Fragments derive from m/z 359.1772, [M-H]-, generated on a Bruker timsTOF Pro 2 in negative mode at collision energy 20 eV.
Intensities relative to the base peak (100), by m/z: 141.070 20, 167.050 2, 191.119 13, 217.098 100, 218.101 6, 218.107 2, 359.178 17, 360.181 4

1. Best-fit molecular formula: C23H24N2O2
2. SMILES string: c1ccc(CCCNC(=O)CNC(=O)Cc2cccc3ccccc23)cc1
